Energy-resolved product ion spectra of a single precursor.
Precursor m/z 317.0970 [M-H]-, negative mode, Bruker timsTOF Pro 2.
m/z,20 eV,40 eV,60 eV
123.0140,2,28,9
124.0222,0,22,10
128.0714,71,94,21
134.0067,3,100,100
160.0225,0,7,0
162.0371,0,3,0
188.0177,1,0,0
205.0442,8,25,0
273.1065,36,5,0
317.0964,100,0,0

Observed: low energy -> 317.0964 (C16H17N2O3S-) base peak; high energy -> 134.0067 (C7H4NS-) base peak.
1. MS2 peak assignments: 273.1065 C15H17N2OS-, 205.0442 C10H9N2OS-, 134.0067 C7H4NS-, 128.0714 C6H10NO2-
2. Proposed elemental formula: C16H18N2O3S
3. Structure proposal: CC1(C(=O)O)CCN(C(=O)CCc2nc3ccccc3s2)C1
